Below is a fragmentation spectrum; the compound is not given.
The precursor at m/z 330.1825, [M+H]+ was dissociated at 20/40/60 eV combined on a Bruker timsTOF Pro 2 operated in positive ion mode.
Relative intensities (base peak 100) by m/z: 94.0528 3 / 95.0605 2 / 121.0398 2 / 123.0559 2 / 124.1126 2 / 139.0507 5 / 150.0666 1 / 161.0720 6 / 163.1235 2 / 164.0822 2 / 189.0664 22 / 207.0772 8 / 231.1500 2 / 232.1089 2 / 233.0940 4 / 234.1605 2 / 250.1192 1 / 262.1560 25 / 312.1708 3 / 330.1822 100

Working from [M+H]+: M = 330.1825 - 1.0073 = 329.1752 Da.
There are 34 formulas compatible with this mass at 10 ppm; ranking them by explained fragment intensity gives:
C11H23N9OS +1.8 ppm, 100%
C18H23N3O3 +3.9 ppm, 100%
C13H24ClN7O +6.5 ppm, 94%
C16H28NO4P -1.1 ppm, 87%
Fragment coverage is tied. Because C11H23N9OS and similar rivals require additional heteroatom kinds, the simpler C18H23N3O3 is chosen (+3.9 ppm; RDBE 9).
The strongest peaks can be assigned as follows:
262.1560 C14H20N3O2+, loss of C4H4O
233.0940 C12H13N2O3+, loss of C6H11N
189.0664 C10H9N2O2+, loss of C8H15NO
161.0720 C9H9N2O+, loss of C9H15NO2
Fragmentation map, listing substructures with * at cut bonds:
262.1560 *Nc1cc(C(=O)N2CCOC(C)(C3CC3)C2)ccn1
189.0664 *C(=O)c1ccnc(NC(=O)C2CC2)c1
161.0720 *c1ccnc(NC(=O)C2CC2)c1
Final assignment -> N-[4-(2-cyclopropyl-2-methylmorpholine-4-carbonyl)pyridin-2-yl]cyclopropanecarboxamide, C18H23N3O3, c1(NC(=O)C2CC2)cc(C(=O)N2CCOC(C)(C3CC3)C2)ccn1
